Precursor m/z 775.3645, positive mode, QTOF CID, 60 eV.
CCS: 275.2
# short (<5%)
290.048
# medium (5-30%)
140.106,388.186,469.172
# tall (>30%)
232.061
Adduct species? [2M+H]+. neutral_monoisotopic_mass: 387.1781. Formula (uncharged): C21H26FN3OS. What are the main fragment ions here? 140.106 C8H14NO+. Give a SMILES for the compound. CN1CCC(CC(=O)NC2CCCc3nc(-c4ccc(F)cc4)sc32)CC1.
